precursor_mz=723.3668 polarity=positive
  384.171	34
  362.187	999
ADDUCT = [2M+H]+
FORMULA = C22H23N3O2
FRAGMENTS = 362.187 C22H24N3O2+
INSTRUMENT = Bruker timsTOF Pro 2
COLLISION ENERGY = 20 eV
CCS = 260.9
